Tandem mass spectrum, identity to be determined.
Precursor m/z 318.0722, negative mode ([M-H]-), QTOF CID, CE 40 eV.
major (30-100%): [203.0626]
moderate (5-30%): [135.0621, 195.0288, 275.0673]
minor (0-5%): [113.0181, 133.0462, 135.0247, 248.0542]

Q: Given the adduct [M-H]-, what is the neutral mass? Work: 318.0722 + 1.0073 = 319.0795 Da.
Elemental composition C15H14FN3O2S (+1.3 ppm, RDBE 10), picked from 63 formulas within 10 ppm.
Can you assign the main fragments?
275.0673 C14H12FN2OS-, loss of isocyanic acid (CHNO)
135.0621 C9H8F-, loss of C6H5N3O2S
133.0462 C9H6F-, loss of C6H7N3O2S
Solution: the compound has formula C15H14FN3O2S and SMILES NC(=O)Cc1csc(NC(=O)C2(c3ccc(F)cc3)CC2)n1.
